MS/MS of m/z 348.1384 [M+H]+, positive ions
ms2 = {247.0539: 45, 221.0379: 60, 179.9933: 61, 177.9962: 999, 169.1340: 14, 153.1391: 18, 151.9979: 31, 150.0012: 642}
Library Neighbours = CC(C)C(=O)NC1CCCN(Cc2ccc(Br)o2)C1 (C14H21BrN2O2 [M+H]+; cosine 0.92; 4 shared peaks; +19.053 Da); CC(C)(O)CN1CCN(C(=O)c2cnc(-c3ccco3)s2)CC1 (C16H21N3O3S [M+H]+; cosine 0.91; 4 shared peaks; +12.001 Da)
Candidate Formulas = C17H21N3O3S (+2.2 ppm), C14H25ClF3NOS (+4.0 ppm), C9H25N5O5S2 (+4.1 ppm), C12H27FNO5PS (-5.9 ppm), C10H18FN9O2S (+6.6 ppm); 72 CHNOPSFCl formulas within 10 ppm
Formula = C17H21N3O3S
Smiles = O=C(c1cnc(-c2ccco2)s1)N1CCN(C2CCCC2O)CC1
Name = 2-{4-[2-(furan-2-yl)-1,3-thiazole-5-carbonyl]piperazin-1-yl}cyclopentan-1-ol
Instrument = Bruker timsTOF Pro 2
Collision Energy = 40 eV
Ccs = 188.1
